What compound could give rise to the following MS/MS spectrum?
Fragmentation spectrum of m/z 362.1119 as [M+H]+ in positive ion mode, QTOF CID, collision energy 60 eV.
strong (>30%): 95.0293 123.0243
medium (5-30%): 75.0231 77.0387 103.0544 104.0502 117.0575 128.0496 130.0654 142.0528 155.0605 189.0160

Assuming [M+H]+, subtracting the adduct gives 362.1119 - 1.0073 = 361.1046 Da for the neutral.
Taking C18H14F3N3O2 from the 100 candidates at 10 ppm (+2.2 ppm error, RDBE 12).
Assign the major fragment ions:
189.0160 C8H4F3O2+, loss of C10H11N3
155.0605 C10H7N2+, loss of C8H8F3NO2
142.0528 C9H6N2+, loss of C9H9F3NO2
128.0496 C9H6N+, loss of C9H9F3N2O2
123.0243 C7H4FO+, loss of C11H11F2N3O
77.0387 C6H5+, loss of C12H10F3N3O2; phenyl
75.0231 C6H3+, loss of C12H12F3N3O2
Fragment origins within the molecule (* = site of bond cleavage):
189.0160 *C(=O)c1ccccc1OC(F)(F)F
155.0605 *c1nn(-c2ccccc2)cc1C
142.0528 *c1cn(-c2ccccc2)nc1*
77.0387 *c1ccccc1
Solution: N-(4-methyl-1-phenyl-1H-pyrazol-3-yl)-2-(trifluoromethoxy)benzamide (C18H14F3N3O2), SMILES Cc1cn(-c2ccccc2)nc1NC(=O)c1ccccc1OC(F)(F)F.
